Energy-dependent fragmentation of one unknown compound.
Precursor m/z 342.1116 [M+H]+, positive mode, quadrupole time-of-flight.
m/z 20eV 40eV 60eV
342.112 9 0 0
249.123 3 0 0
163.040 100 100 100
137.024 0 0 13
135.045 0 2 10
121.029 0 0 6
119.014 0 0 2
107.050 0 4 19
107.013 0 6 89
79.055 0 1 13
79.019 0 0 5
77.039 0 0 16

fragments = 163.040 C9H7O3+, 137.024 C7H5O3+, 135.045 C8H7O2+, 107.050 C7H7O+, 107.013 C6H3O2+, 79.055 C6H7+, 77.039 C6H5+
formula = C14H19N3O5S
smiles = CNS(=O)(=O)N1CCN(C(=O)c2cccc3c2OCCO3)CC1
